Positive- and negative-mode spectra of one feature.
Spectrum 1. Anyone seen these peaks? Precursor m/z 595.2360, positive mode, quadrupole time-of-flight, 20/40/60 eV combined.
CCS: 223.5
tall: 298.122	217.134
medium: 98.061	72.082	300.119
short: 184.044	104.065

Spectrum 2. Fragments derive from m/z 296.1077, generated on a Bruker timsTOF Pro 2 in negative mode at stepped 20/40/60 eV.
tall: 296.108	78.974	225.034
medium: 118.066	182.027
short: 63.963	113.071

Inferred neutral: 297.1144 from 595.2360 as [2M+H]+; 297.1150 from 296.1077 as [M-H]-
1. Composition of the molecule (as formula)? C13H19N3O3S
2. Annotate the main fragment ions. from the [M-H]- precursor, 225.034 C9H9N2O3S-; 182.027 C8H8NO2S-; 118.066 C8H8N-; 78.974 HNO2S-
3. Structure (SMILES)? NS(=O)(=O)Cc1ccc(CNC(=O)N2CCCC2)cc1
